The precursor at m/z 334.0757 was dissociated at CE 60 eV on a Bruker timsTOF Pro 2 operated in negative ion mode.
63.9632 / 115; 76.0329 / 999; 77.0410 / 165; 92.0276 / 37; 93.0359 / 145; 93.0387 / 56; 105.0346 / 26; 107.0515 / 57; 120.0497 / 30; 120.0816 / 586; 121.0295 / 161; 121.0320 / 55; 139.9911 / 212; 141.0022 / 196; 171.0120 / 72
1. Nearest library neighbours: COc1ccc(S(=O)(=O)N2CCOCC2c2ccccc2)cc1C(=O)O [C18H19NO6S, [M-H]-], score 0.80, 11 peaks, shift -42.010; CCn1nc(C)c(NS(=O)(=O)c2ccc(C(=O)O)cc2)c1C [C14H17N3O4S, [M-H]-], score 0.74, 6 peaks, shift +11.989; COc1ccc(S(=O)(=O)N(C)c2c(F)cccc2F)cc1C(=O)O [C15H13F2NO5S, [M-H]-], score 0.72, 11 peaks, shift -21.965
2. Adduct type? [M-H]-
3. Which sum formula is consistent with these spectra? C16H17NO5S
4. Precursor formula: C16H16NO5S-
5. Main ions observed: 171.0120 C7H7O3S-, 141.0022 C6H5O2S-, 121.0295 C7H5O2-, 120.0816 C8H10N-, 93.0359 C6H5O-, 77.0410 C6H5-, 76.0329 C6H4-, 63.9632 O2S-
6. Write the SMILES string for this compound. COc1ccc(S(=O)(=O)N(C)c2cccc(C)c2)cc1C(=O)O
7. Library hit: 2-methoxy-5-[methyl(3-methylphenyl)sulfamoyl]benzoic acid
